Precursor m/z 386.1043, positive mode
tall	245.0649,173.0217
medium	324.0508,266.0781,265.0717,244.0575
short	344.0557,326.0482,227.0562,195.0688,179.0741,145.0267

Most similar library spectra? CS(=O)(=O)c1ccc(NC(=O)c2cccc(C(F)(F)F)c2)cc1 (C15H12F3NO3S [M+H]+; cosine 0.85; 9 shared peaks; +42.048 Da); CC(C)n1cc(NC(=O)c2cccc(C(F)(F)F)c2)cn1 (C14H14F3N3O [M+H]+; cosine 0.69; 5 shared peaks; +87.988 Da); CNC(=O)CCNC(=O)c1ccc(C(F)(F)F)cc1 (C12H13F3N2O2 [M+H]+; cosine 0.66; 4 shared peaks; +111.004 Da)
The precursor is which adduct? [M+H]+
Deduce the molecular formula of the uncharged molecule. C18H18F3NO3S
Key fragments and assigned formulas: 326.0482 C15H11F3NO2S+, 324.0508 C15H12F2NO3S+, 266.0781 C17H10F2N+, 173.0217 C8H4F3O+, 145.0267 C7H4F3+
Identify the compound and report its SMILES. C(C)(C)N(C(=O)c1cccc(C(F)(F)F)c1)c1ccc(S(C)(=O)=O)cc1
Instrument: Bruker timsTOF Pro 2
Energy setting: 40 eV
CCS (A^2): 192.8
